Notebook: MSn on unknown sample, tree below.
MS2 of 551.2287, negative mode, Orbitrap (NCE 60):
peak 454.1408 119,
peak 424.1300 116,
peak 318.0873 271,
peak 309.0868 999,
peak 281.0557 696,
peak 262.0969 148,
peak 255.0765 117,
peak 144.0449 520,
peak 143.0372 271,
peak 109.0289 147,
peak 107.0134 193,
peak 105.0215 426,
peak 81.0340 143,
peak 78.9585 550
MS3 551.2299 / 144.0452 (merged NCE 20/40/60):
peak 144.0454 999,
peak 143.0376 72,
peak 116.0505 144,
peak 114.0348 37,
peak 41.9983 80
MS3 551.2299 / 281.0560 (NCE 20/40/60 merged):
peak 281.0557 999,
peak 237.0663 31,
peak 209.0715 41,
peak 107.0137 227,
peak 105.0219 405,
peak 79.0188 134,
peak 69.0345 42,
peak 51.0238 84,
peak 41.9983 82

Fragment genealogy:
C32H31N4O5-, minus C23H25N3O4 gives C9H6NO-
C32H31N4O5-, minus C17H22N2O gives C15H9N2O4-
What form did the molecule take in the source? [M-H]-
Which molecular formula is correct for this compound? C32H32N4O5
Output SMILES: Cc1ccc(NC(=O)c2ccc3c(c2)OCCO3)cc1NC(=O)c1ccc2nc(OCCN3CCCC3)ccc2c1
